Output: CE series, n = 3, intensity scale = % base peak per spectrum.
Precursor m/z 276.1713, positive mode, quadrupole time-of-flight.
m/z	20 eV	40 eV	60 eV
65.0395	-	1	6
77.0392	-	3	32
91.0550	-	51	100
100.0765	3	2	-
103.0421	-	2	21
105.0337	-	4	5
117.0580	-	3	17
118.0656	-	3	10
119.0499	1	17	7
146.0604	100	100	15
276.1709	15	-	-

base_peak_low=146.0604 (C9H8NO+); base_peak_high=91.0550 (C7H7+)
Question: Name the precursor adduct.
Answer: [M+H]+
Question: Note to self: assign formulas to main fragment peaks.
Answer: 146.0604 C9H8NO+, 119.0499 C8H7O+, 117.0580 C8H7N+, 103.0421 C7H5N+, 91.0550 C7H7+, 77.0392 C6H5+
Question: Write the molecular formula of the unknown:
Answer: C15H21N3O2
Question: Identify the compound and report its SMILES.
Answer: COc1ccc(CNCC2CN(C)CCO2)cc1C#N
Question: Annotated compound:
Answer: 2-methoxy-5-({[(4-methylmorpholin-2-yl)methyl]amino}methyl)benzonitrile
